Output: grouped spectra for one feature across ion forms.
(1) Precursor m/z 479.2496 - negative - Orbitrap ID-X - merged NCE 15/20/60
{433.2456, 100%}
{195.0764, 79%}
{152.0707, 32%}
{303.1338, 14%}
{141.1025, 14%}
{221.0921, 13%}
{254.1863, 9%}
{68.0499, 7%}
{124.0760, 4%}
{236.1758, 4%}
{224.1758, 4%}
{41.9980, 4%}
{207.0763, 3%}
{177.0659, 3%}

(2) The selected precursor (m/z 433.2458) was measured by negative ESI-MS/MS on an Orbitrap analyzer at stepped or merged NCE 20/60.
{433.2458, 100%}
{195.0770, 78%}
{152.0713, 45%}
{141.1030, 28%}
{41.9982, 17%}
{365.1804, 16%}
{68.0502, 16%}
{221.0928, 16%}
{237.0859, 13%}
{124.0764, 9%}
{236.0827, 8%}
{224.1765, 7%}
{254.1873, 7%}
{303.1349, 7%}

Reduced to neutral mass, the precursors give 434.2514 from 479.2496 as [M+HCOO]-; 434.2531 from 433.2458 as [M-H]-.
Question: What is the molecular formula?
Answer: C22H34N4O5
Question: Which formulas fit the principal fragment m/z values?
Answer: from the [M+HCOO]- precursor, 433.2456 C22H33N4O5-, 303.1338 C16H19N2O4-, 195.0764 C9H11N2O3-, 152.0707 C8H10NO2-, 141.1025 C7H13N2O-
Question: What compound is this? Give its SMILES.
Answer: COC(=O)c1c(C)[nH]c(C(=O)N2CCC(CC(=O)NCCN3CCOCC3)CC2)c1C
